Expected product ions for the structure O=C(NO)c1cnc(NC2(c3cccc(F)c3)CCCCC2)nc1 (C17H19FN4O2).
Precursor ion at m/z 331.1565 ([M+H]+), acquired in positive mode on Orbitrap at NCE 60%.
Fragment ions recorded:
x 55.0289 height 11; x 55.0541 height 6 ann C4H7+; x 67.0289 height 5; x 70.0286 height 5; x 81.0697 height 15 ann C6H9+; x 82.0398 height 27; x 83.0238 height 4; x 85.0394 height 2; x 95.0476 height 9 ann C4H5N3+; x 109.0447 height 100 ann C7H6F+; x 110.0348 height 36 ann C4H4N3O+; x 113.0345 height 4; x 135.0605 height 11 ann C9H8F+; x 137.0459 height 22 ann C5H5N4O+; x 138.0298 height 4 ann C5H4N3O2+; x 155.0565 height 24 ann C5H7N4O2+
